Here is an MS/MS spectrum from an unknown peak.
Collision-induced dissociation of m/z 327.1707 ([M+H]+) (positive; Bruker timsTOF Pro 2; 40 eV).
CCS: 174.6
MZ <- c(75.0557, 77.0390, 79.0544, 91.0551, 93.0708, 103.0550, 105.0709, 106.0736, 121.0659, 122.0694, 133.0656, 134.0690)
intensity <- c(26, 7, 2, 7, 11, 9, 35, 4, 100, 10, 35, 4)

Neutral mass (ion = [M+H]+): 327.1707 - 1.0073 = 326.1634 Da.
Neutral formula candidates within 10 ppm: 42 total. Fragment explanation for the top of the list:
C19H22N2O3 +1.2 ppm, 98%
C16H23FN2O4 -2.3 ppm, 98%
C13H23N6O2P +4.3 ppm, 96%
C12H19FN8O2 +5.9 ppm, 96%
C16H26N2O3S -9.2 ppm, 98%
Parsimony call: C19H22N2O3 (+1.2 ppm, RDBE 10) beats C16H23FN2O4, which covers the fragments equally but needs more heteroatom kinds.
Observed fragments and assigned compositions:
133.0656 C9H9O+, loss of C10H14N2O2
121.0659 C8H9O+, loss of C11H14N2O2
105.0709 C8H9+, loss of C11H14N2O3
103.0550 C8H7+, loss of C11H16N2O3
93.0708 C7H9+, loss of C12H14N2O3
91.0551 C7H7+, loss of C12H16N2O3; benzyl/tropylium
77.0390 C6H5+, loss of C13H18N2O3; phenyl
75.0557 C2H7N2O+, loss of C17H16O2
Fragment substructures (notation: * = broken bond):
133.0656 *C1COc2ccc(C)cc21
121.0659 *C(C)c1cccc(O)c1
105.0709 *c1cccc(C(*)C)c1
103.0550 *c1cccc(C(*)C)c1
Name: 1-[1-(3-hydroxyphenyl)ethyl]-1-methyl-3-(5-methyl-2,3-dihydro-1-benzofuran-3-yl)urea; Formula: C19H22N2O3; SMILES: Cc1ccc2c(c1)C(NC(=O)N(C)C(C)c1cccc(O)c1)CO2
